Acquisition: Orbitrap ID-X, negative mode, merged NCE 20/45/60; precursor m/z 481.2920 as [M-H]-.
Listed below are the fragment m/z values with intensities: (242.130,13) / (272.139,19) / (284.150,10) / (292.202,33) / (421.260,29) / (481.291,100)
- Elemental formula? C26H38N6O3
- Structure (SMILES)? NC(=O)C(Cc1ccccc1)NC(=O)C(CCCN=C(N)N)NC(=O)C12CC3CC(CC(C3)C1)C2
